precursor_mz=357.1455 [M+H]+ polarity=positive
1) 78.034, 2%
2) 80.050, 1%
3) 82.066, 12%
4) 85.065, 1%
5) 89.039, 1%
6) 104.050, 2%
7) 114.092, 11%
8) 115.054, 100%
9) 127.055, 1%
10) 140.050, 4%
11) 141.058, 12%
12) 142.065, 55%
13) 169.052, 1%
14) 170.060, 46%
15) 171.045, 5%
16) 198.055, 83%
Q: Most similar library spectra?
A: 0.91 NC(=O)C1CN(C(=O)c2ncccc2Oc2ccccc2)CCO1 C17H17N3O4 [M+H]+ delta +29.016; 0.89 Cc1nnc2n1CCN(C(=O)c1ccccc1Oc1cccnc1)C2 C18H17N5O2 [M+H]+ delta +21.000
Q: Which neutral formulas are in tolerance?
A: C19H20N2O5 (+2.8 ppm), C9H18F6N6O2 (-3.7 ppm), C16H24ClF3O3 (+4.5 ppm); 78 CHNOPSFCl formulas within 10 ppm
Q: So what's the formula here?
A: C19H20N2O5
Q: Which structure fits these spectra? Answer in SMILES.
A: COCC1(C(=O)O)CCCN1C(=O)c1ncccc1Oc1ccccc1
Q: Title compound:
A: 2-(methoxymethyl)-1-(3-phenoxypyridine-2-carbonyl)pyrrolidine-2-carboxylic acid
Q: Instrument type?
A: Bruker timsTOF Pro 2
Q: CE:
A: 60 eV
Q: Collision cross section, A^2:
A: 179.5
